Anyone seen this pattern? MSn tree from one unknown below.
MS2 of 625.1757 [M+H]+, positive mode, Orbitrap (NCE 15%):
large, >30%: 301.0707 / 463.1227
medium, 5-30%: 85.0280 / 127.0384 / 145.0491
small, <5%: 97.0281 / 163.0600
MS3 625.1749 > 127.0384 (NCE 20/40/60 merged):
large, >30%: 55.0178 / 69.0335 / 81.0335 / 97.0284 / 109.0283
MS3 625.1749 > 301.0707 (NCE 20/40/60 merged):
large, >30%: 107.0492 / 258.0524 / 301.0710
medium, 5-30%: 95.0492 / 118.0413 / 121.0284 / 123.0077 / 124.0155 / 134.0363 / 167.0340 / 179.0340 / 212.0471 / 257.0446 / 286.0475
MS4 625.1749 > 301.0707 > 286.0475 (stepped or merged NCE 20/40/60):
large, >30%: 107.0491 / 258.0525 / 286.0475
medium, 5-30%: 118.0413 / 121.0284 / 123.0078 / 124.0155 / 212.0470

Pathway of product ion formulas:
C28H33O16+ -(C22H26O13)-> C6H7O3+
C28H33O16+ -(C12H20O10)-> C16H13O6+ -(CH3)-> C15H10O6+
What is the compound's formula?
C28H32O16
Name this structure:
Complanatuside
Inferred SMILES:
c12cc(OC)cc(O)c1c(=O)c(OC1OC(CO)C(O)C(O)C1O)c(-c1ccc(OC3OC(CO)C(O)C(O)C3O)cc1)o2
The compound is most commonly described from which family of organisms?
Fabaceae
